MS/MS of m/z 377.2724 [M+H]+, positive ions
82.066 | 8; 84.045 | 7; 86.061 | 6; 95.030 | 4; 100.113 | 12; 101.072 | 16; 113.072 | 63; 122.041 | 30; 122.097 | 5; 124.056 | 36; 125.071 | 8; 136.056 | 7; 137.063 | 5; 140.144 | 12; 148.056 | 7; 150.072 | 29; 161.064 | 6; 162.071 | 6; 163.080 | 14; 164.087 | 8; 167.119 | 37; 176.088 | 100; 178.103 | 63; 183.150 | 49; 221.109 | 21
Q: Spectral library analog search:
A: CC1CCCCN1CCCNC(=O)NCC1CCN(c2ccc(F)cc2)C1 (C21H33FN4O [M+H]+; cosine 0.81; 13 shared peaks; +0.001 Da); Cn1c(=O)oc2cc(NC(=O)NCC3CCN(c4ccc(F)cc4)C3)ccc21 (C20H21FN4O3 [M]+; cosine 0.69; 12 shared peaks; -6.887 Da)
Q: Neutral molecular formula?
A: C21H33FN4O
Q: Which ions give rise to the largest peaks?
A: 183.150 C10H19N2O+, 178.103 C11H13FN+, 176.088 C11H11FN+, 167.119 C9H15N2O+, 150.072 C9H9FN+, 124.056 C7H7FN+, 122.041 C7H5FN+, 113.072 C5H9N2O+
Q: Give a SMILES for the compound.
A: CC1CCCCN1C(C)CNC(=O)NCC1CCN(c2ccc(F)cc2)C1
Q: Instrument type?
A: Bruker timsTOF Pro 2
Q: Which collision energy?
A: 60 eV
Q: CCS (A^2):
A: 186.8
